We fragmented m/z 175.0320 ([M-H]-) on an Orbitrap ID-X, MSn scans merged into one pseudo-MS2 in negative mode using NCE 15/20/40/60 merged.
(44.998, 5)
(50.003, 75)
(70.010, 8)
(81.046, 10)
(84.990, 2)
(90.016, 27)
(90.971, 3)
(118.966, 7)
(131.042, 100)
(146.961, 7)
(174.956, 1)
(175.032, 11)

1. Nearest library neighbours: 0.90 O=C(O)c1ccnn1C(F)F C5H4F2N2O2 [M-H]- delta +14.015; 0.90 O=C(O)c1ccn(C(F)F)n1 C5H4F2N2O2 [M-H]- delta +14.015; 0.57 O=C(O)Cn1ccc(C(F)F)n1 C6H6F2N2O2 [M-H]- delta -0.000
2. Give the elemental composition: C6H6F2N2O2
3. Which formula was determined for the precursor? C6H5F2N2O2-
4. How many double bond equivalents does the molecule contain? 4
5. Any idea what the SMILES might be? Cc1cc(C(=O)O)n(C(F)F)n1
6. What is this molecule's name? 1-(difluoromethyl)-3-methyl-1H-pyrazole-5-carboxylic acid
